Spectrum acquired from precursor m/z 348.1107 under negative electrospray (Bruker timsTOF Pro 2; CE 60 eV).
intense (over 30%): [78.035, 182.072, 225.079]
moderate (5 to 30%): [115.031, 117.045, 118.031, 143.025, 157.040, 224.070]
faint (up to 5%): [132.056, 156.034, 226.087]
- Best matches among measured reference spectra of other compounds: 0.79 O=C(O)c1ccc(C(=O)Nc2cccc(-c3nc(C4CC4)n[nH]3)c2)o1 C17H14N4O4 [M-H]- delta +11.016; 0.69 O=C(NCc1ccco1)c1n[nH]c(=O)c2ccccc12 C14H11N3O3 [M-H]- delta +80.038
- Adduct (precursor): [M-H]-
- MONOISOTOPIC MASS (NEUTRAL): 349.1175
- What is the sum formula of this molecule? C18H15N5O3
- what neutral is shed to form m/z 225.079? C6H5NO2
- Structure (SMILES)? O=C(Nc1cccc(-c2nc(C3CC3)n[nH]2)c1)c1ccnc(C(=O)O)c1
